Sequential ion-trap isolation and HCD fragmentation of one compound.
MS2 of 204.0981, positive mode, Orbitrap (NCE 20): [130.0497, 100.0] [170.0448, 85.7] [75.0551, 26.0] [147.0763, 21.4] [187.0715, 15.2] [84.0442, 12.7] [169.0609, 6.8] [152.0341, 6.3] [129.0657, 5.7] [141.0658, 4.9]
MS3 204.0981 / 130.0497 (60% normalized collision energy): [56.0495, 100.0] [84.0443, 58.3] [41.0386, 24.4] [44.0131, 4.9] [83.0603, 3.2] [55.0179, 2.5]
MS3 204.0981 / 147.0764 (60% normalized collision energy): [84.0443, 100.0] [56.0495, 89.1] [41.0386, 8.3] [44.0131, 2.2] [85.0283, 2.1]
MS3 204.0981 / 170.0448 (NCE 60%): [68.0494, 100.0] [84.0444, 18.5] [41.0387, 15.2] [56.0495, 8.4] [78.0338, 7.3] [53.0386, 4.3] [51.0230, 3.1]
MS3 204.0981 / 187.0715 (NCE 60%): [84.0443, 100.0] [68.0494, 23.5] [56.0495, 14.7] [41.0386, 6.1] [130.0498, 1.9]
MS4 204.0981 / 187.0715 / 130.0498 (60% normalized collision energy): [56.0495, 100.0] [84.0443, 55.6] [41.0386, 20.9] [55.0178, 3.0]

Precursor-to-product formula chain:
C7H14N3O4+, minus C2H6N2O gives C5H8NO3+
C7H14N3O4+, minus C2H3NO gives C5H11N2O3+
C7H14N3O4+, minus H6N2 gives C7H8NO4+
C7H14N3O4+, minus H3N gives C7H11N2O4+, minus C2H3NO gives C5H8NO3+
{"adduct": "[M+H]+", "formula": "C7H13N3O4", "smiles": "NCC(=O)NC(CCC(N)=O)C(=O)O", "name": "Glycyl-l-glutamine"}
